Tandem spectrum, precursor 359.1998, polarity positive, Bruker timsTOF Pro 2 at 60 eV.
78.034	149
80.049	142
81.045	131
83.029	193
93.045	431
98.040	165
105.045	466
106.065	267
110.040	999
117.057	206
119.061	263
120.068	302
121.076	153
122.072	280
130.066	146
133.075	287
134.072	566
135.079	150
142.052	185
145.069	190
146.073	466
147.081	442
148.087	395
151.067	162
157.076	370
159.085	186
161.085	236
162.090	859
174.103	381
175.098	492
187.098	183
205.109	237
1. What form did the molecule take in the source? [M+H]+
2. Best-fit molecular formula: C18H23FN6O
3. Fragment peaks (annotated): 134.072 C7H8N3+; 110.040 C6H5FN+; 105.045 C6H5N2+
4. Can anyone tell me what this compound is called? 4-[(3R)-3-{[(3-fluoropyridin-2-yl)methyl]amino}pyrrolidin-1-yl]-N,5,6-trimethylpyrimidine-2-carboxamide
5. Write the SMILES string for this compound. c1cnc(CNC2CCN(c3nc(C(=O)NC)nc(C)c3C)C2)c(F)c1
